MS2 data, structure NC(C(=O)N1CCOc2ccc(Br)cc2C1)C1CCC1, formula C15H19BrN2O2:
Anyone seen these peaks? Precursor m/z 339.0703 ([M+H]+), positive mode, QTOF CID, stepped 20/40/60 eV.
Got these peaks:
67.0545 | 16 C5H7+
84.0811 | 100 C5H10N+
133.0645 | 2 C9H9O+
149.0840 | 2 C9H11NO+
228.0022 | 22 C9H11BrNO+
339.0705 | 11 C15H20BrN2O2+
